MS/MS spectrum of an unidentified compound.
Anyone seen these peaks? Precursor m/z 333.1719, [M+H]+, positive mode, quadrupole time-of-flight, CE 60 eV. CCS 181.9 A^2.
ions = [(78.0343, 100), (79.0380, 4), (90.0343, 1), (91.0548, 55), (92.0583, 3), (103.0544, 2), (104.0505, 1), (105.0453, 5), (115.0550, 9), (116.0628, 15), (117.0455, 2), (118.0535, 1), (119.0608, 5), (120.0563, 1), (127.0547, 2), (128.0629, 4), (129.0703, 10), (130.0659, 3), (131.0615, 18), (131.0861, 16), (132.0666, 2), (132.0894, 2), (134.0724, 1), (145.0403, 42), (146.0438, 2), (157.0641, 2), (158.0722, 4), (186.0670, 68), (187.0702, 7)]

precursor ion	C20H21N4O+
fragments	186.0670 C10H8N3O+; 91.0548 C7H7+; 78.0343 C5H4N+
formula	C20H20N4O
smiles	Cc1c(C(=O)N2Cc3ccccc3CC2C)cnn1-c1ccccn1
